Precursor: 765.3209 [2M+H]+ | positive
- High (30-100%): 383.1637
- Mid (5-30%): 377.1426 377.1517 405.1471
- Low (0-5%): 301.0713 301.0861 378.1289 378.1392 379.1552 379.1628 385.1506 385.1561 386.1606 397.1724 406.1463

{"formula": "C18H26N2O5S", "instrument": "Bruker timsTOF Pro 2", "collision_energy": "20 eV", "ccs": "278.5"}
